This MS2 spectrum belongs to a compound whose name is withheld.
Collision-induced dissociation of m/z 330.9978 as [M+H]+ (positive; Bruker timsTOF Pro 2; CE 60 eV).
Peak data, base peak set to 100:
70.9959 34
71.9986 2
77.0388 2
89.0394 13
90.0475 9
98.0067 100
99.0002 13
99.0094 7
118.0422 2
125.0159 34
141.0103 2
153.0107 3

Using [M+H]+, the arithmetic 330.9978 - 1.0073 gives 329.9905 Da for M.
Mass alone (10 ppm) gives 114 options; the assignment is C12H11ClN2O3S2, error +1.7 ppm, RDBE 8.
Fragment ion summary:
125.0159 C7H6Cl+, loss of C5H6N2O3S2; chlorobenzyl
99.0002 C5H4Cl+, loss of C7H8N2O3S2
98.0067 C4H4NS+, loss of C8H8ClNO3S
90.0475 C7H6+, loss of C5H6ClN2O3S2
89.0394 C7H5+, loss of C5H7ClN2O3S2
Annotated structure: 5-chloro-N-[(1,3-thiazol-4-yl)methyl]-2,3-dihydro-1-benzofuran-7-sulfonamide (C12H11ClN2O3S2), c1(CNS(=O)(=O)c2cc(Cl)cc3c2OCC3)cscn1
